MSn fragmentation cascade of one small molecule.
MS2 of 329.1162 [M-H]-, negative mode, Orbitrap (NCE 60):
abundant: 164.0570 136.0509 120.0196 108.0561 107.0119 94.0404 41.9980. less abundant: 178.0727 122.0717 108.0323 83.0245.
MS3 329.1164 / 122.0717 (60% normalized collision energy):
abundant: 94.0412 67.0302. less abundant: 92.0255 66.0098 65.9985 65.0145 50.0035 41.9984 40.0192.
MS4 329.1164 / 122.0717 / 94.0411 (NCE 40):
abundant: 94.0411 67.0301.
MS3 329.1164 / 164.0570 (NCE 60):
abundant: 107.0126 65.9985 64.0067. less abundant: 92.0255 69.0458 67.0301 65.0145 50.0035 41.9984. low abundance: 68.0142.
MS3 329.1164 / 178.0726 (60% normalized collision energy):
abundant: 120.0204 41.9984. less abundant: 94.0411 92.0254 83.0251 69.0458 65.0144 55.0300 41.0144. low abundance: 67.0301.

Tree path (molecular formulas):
C15H14FN6O2-, minus C9H8FNO gives C6H6N5O-
C15H14FN6O2-, minus C8H6FNO gives C7H8N5O-
1. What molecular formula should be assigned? C15H15FN6O2
2. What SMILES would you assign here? CCn1nnc2c(=O)n(CC(=O)NCc3ccc(F)cc3)cnc21
